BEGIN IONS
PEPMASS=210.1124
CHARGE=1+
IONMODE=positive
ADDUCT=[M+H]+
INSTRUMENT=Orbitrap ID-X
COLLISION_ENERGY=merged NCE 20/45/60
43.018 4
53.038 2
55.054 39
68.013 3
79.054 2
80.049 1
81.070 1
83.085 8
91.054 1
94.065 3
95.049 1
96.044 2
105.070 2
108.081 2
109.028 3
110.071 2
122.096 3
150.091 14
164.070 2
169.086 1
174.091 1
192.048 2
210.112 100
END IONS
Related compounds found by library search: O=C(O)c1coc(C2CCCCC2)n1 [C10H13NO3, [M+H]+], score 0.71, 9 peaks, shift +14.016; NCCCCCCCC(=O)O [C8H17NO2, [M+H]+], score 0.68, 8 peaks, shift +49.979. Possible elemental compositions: C11H15NO3 (-0.3 ppm), C9H17F2NS (+0.7 ppm), C6H16ClN5O (+3.8 ppm), C5H16N5O2P (+4.6 ppm). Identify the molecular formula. C11H15NO3. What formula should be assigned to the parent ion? C11H16NO3+. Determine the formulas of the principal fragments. 150.091 C9H12NO+, 94.065 C6H8N+, 83.085 C6H11+, 55.054 C4H7+. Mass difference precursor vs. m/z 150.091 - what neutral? C2H4O2. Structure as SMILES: C1CCC(c2noc(C)c2C(=O)O)CC1.
